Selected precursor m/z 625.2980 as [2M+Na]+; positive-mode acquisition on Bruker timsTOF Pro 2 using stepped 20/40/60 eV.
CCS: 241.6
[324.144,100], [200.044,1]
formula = C15H19N5O2
smiles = CN(C(=O)c1ccnc2c1ncn2C)C1CCCCNC1=O
